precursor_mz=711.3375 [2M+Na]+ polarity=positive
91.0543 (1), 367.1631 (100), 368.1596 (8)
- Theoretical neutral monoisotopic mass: 344.1736
- Best-fit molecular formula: C19H24N2O4
- Elemental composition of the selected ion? C38H48N4NaO8+
- Exercise: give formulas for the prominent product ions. 367.1631 C19H24N2NaO4+
- Structure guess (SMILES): CC1CCCCC1OCCNC(=O)c1ccc2c(c1)C(=O)N(C)C2=O
- Which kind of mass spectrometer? Bruker timsTOF Pro 2
- Collision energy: 60 eV
- CCS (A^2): 254.3
